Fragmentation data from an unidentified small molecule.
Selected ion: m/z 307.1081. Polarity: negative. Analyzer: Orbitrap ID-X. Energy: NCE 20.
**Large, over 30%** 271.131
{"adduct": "[M+Cl]-", "formula": "C13H16N6O", "smiles": "O=c1[nH]nc(CNc2nc(C3CC3)nc3c2CCC3)[nH]1"}
